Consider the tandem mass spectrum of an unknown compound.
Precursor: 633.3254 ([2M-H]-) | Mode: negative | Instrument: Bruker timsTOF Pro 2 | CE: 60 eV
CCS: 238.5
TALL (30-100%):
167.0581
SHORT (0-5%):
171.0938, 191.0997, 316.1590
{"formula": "C13H21F2N5O2", "smiles": "c1(COC)nnc(CNC(=O)N2CC(C)C(F)(F)C(C)C2)[nH]1", "name": "4,4-difluoro-N-{[5-(methoxymethyl)-4H-1,2,4-triazol-3-yl]methyl}-3,5-dimethylpiperidine-1-carboxamide"}
